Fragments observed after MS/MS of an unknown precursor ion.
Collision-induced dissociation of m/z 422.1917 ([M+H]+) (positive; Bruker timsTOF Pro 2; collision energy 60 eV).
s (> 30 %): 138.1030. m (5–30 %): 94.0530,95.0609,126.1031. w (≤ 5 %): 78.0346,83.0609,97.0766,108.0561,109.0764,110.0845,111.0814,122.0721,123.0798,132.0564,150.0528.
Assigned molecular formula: C19H22F3N7O
Structure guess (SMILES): CN(C)c1ncc(CN2CCC(c3nc(-c4ccccn4)no3)(C(F)(F)F)C2)n1C
